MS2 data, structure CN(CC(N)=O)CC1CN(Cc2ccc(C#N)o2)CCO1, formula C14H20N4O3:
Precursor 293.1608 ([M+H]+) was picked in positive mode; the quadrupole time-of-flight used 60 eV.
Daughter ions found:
106.0290 ... 100 | 78.0340 ... 98 | 79.0179 ... 11 | 68.0500 ... 2
CCS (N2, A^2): 161.7
